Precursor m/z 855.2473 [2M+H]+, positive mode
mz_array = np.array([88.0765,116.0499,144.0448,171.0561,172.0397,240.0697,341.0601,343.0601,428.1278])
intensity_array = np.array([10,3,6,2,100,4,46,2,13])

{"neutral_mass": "427.1202", "formula": "C21H21N3O5S", "fragments": "428.1278 C21H22N3O5S+, 240.0697 C11H14NO3S+, 172.0397 C10H6NO2+, 144.0448 C9H6NO+, 88.0765 C4H10NO+", "smiles": "O=C(NCc1ccccc1S(=O)(=O)N1CCOCC1)c1cc(O)nc2ccccc12", "instrument": "Bruker timsTOF Pro 2", "collision_energy": "60 eV", "ccs": "277.3"}
